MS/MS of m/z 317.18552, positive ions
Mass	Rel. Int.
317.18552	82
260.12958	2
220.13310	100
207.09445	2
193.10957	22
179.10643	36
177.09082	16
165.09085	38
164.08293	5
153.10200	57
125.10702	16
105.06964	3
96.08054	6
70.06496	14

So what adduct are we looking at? [M+H]+
Which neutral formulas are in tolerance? C8H22F2N8O3 (-0.2 ppm), C15H28ClF3O (+0.5 ppm), C18H24N2O3 (-1.4 ppm), C9H26FN6O3P (-1.8 ppm), C13H27F3N2OS (-4.4 ppm); 14 CHNOPSFCl formulas within 5 ppm
Proposed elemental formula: C18H24N2O3
2D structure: COc1cc2c(cc1OC)CN(C1CCN(C3CC3)C1=O)CC2
Instrument: Orbitrap ID-X
Collision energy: 30% (normalized)
